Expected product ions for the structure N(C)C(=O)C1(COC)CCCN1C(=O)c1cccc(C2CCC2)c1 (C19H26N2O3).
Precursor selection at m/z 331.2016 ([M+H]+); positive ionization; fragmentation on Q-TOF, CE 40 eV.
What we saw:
103.0544 <76> C8H7+
131.0496 <160> C9H7O+
131.0860 <42> C10H11+
159.0811 <999> C11H11O+
271.1453 <27> C16H19N2O2+
